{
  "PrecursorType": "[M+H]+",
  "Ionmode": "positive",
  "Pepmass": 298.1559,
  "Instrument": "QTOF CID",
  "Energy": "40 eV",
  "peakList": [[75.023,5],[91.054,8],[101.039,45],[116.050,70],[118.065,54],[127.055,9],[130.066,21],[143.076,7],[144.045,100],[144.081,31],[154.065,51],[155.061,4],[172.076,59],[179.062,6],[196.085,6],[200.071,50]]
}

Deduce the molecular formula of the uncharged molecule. C17H19N3O2. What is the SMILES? C#Cc1cccc(NC(=O)CCc2nc(C(C)(C)C)no2)c1. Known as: 3-(3-tert-butyl-1,2,4-oxadiazol-5-yl)-N-(3-ethynylphenyl)propanamide.
